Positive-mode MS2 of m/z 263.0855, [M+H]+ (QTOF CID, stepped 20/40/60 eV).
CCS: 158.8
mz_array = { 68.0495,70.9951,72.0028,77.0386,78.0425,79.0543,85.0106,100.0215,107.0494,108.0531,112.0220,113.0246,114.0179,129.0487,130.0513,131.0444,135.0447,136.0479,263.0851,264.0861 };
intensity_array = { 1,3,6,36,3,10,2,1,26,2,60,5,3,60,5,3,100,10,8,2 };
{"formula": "C13H14N2O2S", "diagnostic_ions": "77.0386 = phenyl", "smiles": "Cc1ccc(O)c(C(=O)NCc2nc(C)cs2)c1"}
